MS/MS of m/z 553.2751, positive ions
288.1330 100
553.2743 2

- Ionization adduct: [2M+Na]+
- What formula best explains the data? C13H19N3O3
- Major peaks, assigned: 288.1330 C13H19N3NaO3+
- Instrument: Bruker timsTOF Pro 2
- CE: 20 eV
- Collision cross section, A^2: 234.1
